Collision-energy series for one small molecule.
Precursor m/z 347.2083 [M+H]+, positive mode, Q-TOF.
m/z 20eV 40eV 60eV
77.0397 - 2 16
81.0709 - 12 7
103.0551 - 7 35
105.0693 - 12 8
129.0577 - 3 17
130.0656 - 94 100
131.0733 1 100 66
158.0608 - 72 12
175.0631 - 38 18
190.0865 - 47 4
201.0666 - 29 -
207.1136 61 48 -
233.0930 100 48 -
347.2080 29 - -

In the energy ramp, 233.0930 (C12H13N2O3+) starts as the base peak and 130.0656 (C9H8N+) ends as it.
{"fragments": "233.0930 C12H13N2O3+; 207.1136 C11H15N2O2+; 201.0666 C11H9N2O2+; 190.0865 C11H12NO2+; 158.0608 C10H8NO+; 131.0733 C9H9N+; 130.0656 C9H8N+; 129.0577 C9H7N+", "formula": "C18H26N4O3", "name": "methyl 6-[({[3-(aminomethyl)cyclopentyl]carbamoyl}amino)methyl]-2-cyclopropylpyridine-3-carboxylate", "smiles": "COC(=O)c1ccc(CNC(=O)NC2CCC(CN)C2)nc1C1CC1"}
